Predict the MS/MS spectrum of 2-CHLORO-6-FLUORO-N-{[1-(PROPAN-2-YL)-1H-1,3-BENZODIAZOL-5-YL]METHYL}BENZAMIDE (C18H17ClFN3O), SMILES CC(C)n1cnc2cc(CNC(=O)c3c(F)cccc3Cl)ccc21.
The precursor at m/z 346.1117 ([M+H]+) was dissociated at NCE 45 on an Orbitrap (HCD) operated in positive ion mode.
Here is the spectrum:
peak_list = {304.066: 100, 131.060: 88, 346.111: 6, 173.108: 6, 141.014: 5, 121.039: 4, 119.060: 3, 184.057: 3}
